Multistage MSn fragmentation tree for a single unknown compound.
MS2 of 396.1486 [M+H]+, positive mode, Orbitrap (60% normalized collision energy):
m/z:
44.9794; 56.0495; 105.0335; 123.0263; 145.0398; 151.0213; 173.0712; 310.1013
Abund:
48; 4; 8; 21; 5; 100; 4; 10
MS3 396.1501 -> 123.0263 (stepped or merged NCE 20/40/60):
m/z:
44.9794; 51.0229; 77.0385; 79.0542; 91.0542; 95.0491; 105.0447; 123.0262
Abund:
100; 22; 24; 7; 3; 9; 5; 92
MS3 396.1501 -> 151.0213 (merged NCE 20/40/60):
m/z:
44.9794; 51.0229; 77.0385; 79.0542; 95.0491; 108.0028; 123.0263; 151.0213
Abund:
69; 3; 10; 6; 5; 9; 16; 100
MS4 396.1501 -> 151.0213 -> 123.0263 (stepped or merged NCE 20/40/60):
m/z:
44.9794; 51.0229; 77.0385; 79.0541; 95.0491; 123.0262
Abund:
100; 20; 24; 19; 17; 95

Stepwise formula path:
C20H22N5O2S+ -(C13H15N5O2)-> C7H7S+
C20H22N5O2S+ -(C12H15N5O)-> C8H7OS+ -(CO)-> C7H7S+
{"formula": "C20H21N5O2S", "smiles": "CSc1ccccc1C(=O)N1CCN(c2ccc3nnn(C)c(=O)c3c2)CC1"}
